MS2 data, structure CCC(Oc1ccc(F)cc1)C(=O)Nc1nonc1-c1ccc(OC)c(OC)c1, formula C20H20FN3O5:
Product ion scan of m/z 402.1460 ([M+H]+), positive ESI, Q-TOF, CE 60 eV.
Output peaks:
92.050 [50]
95.029 [61] (C6H4F+)
111.024 [46] (C6H4FO+)
125.040 [96] (C7H6FO+)
148.040 [66] (C8H6NO2+)
160.089 [61]
163.062 [69]
165.055 [100]
Collision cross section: 192.1
